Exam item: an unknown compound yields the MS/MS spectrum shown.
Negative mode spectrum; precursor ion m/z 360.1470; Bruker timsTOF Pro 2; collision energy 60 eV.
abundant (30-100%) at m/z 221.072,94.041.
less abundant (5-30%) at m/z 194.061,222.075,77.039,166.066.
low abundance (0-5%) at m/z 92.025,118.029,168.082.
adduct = [M-H]-
neutral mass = 361.1539
fragments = 221.072 C14H9N2O-; 194.061 C13H8NO-; 166.066 C12H8N-; 94.041 C4H4N3-; 77.039 C6H5-
formula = C20H19N5O2
smiles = O=C(Nc1ccccc1C(=O)NCCNc1ncccn1)c1ccccc1
